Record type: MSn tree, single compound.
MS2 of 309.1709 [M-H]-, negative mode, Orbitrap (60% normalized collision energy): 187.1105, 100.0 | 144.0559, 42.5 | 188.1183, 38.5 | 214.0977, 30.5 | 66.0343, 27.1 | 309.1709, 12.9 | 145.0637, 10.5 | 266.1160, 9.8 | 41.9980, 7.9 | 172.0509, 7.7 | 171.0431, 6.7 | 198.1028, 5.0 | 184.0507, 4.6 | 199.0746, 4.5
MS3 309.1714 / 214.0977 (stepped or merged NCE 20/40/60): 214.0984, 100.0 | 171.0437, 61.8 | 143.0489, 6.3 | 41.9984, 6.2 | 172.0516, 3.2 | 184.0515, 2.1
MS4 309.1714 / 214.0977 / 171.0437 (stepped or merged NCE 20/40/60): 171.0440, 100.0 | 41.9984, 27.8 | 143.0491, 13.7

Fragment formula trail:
C18H21N4O-, minus C6H9N gives C12H12N3O-, minus C3H7 gives C9H5N3O-
Formula	C18H22N4O
Smiles	CC(C)Cc1nc2ccc(NC(=O)C(C)n3cccc3)cc2[nH]1
